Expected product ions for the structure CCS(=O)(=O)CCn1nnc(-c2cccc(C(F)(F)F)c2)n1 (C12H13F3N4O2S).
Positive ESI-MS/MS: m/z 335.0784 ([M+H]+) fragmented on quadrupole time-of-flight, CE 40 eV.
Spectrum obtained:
peakList <- data.frame(Mz = c(64.969, 78.014, 93.001, 109.046, 121.032, 145.026, 158.034, 159.041, 160.037, 167.040, 172.037, 173.051, 187.048, 193.058, 215.054, 241.070),
  height = c(43, 177, 270, 77, 395, 52, 98, 107, 49, 42, 999, 43, 228, 37, 644, 632),
  label = c("HO2S+", NA, "C2H5O2S+", NA, "C4H9O2S+", "C7H4F3+", NA, NA, NA, NA, NA, NA, NA, NA, "C8H6F3N4+", "C10H8F3N4+"))
